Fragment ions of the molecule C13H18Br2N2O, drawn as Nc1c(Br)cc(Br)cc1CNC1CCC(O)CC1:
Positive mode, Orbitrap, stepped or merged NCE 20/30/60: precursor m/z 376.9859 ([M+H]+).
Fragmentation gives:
strong (>30%): 182.9676 261.8855
medium (5-30%): 81.0696 104.0493 116.1066
weak (<5%): 155.9567 181.9598 376.9853
